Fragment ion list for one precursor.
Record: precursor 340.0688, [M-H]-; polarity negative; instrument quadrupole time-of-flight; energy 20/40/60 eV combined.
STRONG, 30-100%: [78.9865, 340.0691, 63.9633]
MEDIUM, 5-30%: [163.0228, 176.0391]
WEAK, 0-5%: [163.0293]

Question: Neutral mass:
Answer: 341.0756
Question: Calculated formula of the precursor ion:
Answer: C15H18NO4S2-
Question: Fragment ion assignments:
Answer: 176.0391 C6H10NO3S-, 163.0293 C5H9NO3S-, 163.0228 C9H7OS-, 78.9865 CH3O2S-, 63.9633 O2S-
Question: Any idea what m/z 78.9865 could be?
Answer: CH3O2S-
Question: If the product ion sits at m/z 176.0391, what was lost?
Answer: C9H8OS
Question: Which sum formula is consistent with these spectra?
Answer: C15H19NO4S2
Question: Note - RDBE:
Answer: 7
Question: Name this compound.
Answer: N-(2-methanesulfonyl-2-methylpropyl)-5-(5-methylfuran-2-yl)thiophene-2-carboxamide
Question: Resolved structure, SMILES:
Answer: c1(-c2ccc(C)o2)ccc(C(=O)NCC(C)(C)S(C)(=O)=O)s1
